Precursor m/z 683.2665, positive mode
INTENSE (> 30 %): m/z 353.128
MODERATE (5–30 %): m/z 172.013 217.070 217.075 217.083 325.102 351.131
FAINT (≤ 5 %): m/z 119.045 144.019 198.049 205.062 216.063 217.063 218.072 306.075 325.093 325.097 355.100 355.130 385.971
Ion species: [2M+Na]+
Proposed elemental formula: C18H19FN2O3
Looking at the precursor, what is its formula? C36H38F2N4NaO6+
Substructures: amide; benzene ring; furan; aryl fluoride
What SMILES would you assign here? Cc1occc1C(=O)NCC(=O)NC1(c2ccc(F)cc2)CCC1
Annotated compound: N-[1-(4-fluorophenyl)cyclobutyl]-2-[(2-methylfuran-3-yl)formamido]acetamide
Instrument: Bruker timsTOF Pro 2
CE: 60 eV
CCS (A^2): 248.3
